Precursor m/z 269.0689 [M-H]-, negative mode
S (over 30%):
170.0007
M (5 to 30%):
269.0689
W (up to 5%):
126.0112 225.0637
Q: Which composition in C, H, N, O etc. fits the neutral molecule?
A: C12H15ClN2O3
Q: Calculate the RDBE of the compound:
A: 6
Q: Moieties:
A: carboxylic acid; urea; benzene ring; aryl chloride
Q: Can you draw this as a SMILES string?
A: CC(C)(C)NC(=O)Nc1cc(C(=O)O)ccc1Cl
Q: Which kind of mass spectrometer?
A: Orbitrap ID-X
Q: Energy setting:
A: NCE 15
